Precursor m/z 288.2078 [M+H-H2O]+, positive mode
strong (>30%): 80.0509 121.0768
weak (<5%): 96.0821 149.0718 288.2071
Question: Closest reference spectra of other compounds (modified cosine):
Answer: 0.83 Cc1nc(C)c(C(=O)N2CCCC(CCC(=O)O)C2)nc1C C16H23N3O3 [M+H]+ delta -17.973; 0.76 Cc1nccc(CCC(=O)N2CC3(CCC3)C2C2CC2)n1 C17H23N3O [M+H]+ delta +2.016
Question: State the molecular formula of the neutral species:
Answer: C17H27N3O2
Question: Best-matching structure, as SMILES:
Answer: Cc1nc(C)c(C(=O)N2CCCC2(CO)CC(C)C)nc1C
Question: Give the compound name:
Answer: [2-(2-methylpropyl)-1-(3,5,6-trimethylpyrazine-2-carbonyl)pyrrolidin-2-yl]methanol
Question: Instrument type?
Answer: Bruker timsTOF Pro 2
Question: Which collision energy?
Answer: 40 eV
Question: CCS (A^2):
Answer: 165.7
